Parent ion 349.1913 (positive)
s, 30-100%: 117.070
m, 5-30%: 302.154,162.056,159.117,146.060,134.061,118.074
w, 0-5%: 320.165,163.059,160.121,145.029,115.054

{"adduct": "[M+H]+", "formula": "C22H24N2O2", "fragments": "302.154 C21H20NO+, 162.056 C9H8NO2+, 159.117 C12H15+, 146.060 C9H8NO+, 145.029 C9H5O2+, 134.061 C8H8NO+, 117.070 C9H9+, 115.054 C9H7+", "smiles": "CC1(CNC(=O)C2CNC(=O)c3ccccc32)CCCc2ccccc21", "instrument": "Bruker timsTOF Pro 2", "collision_energy": "40 eV", "ccs": "175.2"}
